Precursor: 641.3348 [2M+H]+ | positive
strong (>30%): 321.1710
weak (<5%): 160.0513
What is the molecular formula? C19H20N4O
Major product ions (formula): 321.1710 C19H21N4O+
Which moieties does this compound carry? amide; benzene ring
Deduced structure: Cn1nnc2ccc(C(=O)N3CCCc4ccccc4CC3)cc21
MS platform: Bruker timsTOF Pro 2
CE: 40 eV
Collision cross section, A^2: 239.3
